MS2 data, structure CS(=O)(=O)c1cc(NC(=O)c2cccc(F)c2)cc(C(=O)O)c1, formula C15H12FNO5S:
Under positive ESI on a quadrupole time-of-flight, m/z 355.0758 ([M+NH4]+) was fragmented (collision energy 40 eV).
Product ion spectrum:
tall, > 30 %:
123.025 320.039
medium, 5–30 %:
95.029 212.051
short, ≤ 5 %:
322.037
CCS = 189.5
